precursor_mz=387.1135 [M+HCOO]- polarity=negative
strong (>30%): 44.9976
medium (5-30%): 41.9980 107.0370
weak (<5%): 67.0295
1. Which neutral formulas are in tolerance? C17H18N4O2S (+0.7 ppm), C16H22O6S (+4.6 ppm), C10H21ClFN6O2P (+4.9 ppm); 35 CHNOPSFCl formulas within 5 ppm
2. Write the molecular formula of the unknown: C17H18N4O2S
3. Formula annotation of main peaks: 41.9980 CNO-
4. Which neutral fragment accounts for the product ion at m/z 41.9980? C17H19N3O3S
5. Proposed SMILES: COc1ccccc1NC(=O)NCC(c1cccs1)n1cccn1
6. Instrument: Orbitrap ID-X
7. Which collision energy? NCE 60%
